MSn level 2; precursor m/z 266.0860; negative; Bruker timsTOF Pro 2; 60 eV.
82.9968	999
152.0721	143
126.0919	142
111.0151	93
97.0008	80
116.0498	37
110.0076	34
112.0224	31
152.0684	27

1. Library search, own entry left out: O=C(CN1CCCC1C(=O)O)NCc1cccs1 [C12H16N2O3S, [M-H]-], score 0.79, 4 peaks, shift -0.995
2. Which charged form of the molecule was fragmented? [M-H]-
3. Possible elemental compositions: C13H17NO3S (+1.4 ppm), C9H17NO8 (-8.0 ppm), C12H20Cl2FN (-9.0 ppm), C13H14FNO4 (+9.7 ppm); 17 CHNOPSFCl formulas within 10 ppm
4. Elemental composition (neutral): C13H17NO3S
5. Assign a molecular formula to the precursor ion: C13H16NO3S-
6. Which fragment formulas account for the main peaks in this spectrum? 152.0721 C8H10NO2-; 126.0919 C7H12NO-; 112.0224 C5H6NS-; 111.0151 C5H5NS-; 110.0076 C5H4NS-; 82.9968 C4H3S-
7. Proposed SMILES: O=C(O)C1CCCC(C(=O)NCc2ccsc2)C1
